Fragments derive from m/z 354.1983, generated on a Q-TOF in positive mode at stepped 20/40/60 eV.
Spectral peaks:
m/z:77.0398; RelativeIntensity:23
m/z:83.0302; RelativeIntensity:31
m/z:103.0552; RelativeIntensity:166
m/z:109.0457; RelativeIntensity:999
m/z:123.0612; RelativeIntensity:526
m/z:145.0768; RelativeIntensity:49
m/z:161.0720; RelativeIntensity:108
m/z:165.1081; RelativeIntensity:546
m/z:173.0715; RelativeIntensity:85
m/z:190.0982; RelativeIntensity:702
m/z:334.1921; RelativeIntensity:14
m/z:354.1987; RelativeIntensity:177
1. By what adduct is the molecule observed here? [M+H]+
2. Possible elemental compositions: C21H24FN3O (+1.9 ppm), C24H23N3 (+5.2 ppm), C17H30ClF2NO2 (-6.5 ppm), C18H28FN3OS (-7.6 ppm); 34 CHNOPSFCl formulas within 10 ppm
3. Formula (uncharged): C21H24FN3O
4. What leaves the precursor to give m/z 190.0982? C11H13F
5. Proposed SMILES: Cc1cccn2c(=O)cc(CNC(c3ccc(F)cc3)C(C)(C)C)nc12
